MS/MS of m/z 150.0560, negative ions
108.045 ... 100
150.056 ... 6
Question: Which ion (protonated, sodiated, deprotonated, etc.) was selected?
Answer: [M-H]-
Question: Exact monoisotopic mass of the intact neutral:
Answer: 151.0633
Question: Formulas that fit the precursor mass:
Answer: C8H9NO2 (-0.3 ppm)
Question: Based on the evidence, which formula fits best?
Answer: C8H9NO2
Question: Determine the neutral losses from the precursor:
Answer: C2H2O (ketene) to 108.045
Question: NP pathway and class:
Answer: Alkaloids; Anthranilic acid alkaloids
Question: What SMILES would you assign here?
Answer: CC(=O)Nc1ccccc1O
Question: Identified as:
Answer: 2-Acetamidophenol
Question: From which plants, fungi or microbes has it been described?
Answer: Streptomyces xanthophaeus, Huperzia serrata
Question: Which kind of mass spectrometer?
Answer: Orbitrap ID-X
Question: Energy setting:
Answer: NCE 20%
